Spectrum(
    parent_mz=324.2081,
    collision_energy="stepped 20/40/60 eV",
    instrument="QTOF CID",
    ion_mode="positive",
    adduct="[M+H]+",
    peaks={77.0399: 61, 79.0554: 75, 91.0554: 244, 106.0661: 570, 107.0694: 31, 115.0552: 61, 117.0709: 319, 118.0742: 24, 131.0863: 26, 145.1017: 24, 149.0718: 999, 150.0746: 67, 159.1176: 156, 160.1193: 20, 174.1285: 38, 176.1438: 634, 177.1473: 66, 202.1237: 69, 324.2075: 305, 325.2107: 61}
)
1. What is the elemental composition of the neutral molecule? C20H25N3O
2. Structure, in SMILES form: Cc1cccc(CNC(=O)N2CC(C)(C)CC2c2ccccc2)n1
